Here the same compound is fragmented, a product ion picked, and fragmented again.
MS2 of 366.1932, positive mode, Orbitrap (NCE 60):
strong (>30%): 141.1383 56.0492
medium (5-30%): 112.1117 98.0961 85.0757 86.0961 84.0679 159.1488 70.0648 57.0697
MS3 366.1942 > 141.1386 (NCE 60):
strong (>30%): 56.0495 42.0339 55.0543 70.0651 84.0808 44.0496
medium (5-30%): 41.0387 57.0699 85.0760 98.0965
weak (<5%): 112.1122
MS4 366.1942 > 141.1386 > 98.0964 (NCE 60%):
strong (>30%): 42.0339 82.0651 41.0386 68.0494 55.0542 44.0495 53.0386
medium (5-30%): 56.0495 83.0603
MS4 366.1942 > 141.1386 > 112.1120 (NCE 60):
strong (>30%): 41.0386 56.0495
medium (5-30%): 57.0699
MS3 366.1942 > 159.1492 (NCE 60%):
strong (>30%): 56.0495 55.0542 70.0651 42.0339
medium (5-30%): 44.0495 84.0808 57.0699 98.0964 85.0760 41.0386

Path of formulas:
C19H29ClN3O2+ -(C11H12ClNO2)-> C8H17N2+ -(C2H5N)-> C6H12N+
C19H29ClN3O2+ -(C11H12ClNO2)-> C8H17N2+ -(CH3N)-> C7H14N+
C19H29ClN3O2+ -(C11H10ClNO)-> C8H19N2O+
Adduct: [M+H]+
Formula: C19H28ClN3O2
Smiles: CC(C)(O)CN1CCN(C(=O)NC2CC(c3ccc(Cl)cc3)C2)CC1
